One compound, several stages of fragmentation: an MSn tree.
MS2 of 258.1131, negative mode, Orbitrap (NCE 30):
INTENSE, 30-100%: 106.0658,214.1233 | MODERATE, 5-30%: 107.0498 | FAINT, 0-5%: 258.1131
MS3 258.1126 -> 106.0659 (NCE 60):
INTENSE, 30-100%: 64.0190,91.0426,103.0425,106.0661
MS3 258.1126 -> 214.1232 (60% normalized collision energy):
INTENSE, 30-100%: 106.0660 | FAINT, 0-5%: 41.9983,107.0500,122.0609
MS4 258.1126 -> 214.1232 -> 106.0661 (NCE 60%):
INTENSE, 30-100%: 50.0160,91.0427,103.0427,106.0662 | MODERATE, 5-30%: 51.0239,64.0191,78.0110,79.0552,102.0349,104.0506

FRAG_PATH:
C15H16NO3- -(C8H8O3)-> C7H8N-
C15H16NO3- -(CO2)-> C14H16NO- -(C7H8O)-> C7H8N-
Question: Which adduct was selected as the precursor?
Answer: [M-H]-
Question: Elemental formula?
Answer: C15H17NO3
Question: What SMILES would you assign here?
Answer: c1cc(C)c(C(=O)O)cc1NC(=O)C1C2CCCC21
